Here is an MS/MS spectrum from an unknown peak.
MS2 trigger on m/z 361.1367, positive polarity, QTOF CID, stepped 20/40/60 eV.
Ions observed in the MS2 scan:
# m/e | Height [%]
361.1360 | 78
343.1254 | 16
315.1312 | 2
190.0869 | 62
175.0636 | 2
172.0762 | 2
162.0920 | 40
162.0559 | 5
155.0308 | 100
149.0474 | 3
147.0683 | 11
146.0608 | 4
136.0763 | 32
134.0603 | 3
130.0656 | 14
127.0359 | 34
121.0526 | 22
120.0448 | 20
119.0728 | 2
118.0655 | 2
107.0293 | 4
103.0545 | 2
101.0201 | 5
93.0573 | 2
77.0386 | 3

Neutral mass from [M+H]+: 361.1367 - 1.0073 = 360.1294 Da.
Taking C19H18F2N2O3 from the 96 candidates at 10 ppm (+2.4 ppm error, RDBE 11).
With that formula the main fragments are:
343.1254 C19H17F2N2O2+, loss of water (H2O)
155.0308 C8H5F2O+, loss of C11H14N2O2
127.0359 C7H5F2+, loss of C12H14N2O3
121.0526 C7H7NO+, loss of C12H12F2NO2
120.0448 C7H6NO+, loss of C12H13F2NO2
Correct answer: COc1ccccc1N1CCC(NC(=O)c2cc(F)c(C)cc2F)C1=O with formula C19H18F2N2O3
